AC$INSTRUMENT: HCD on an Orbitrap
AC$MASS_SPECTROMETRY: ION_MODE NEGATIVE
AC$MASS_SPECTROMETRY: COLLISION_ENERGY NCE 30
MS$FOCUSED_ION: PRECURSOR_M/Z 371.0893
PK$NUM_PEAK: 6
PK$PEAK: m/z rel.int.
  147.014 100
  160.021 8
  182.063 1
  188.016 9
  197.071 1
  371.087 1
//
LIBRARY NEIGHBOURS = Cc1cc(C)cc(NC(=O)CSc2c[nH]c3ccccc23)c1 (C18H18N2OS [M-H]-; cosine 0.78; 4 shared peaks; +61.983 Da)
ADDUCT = [M-H]-
FORMULA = C19H20N2O2S2
GROUPS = amide; thioether; benzene ring; indole; furan
SMILES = O=C(CSc1c[nH]c2ccccc12)N1CCSC(c2ccco2)CC1
